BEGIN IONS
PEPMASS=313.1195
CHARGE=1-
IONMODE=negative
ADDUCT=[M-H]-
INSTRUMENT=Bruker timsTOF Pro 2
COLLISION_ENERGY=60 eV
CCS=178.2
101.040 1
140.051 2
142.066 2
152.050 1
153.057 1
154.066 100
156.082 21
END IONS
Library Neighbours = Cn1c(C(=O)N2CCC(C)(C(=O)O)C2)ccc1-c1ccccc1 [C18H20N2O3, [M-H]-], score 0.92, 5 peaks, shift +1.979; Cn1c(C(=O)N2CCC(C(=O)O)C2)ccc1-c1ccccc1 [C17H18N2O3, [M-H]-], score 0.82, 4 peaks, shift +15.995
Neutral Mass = 314.1267
Formula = C17H18N2O4
Precursor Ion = C17H17N2O4-
Smiles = Cn1c(C(=O)N2CCOCC2C(=O)O)ccc1-c1ccccc1
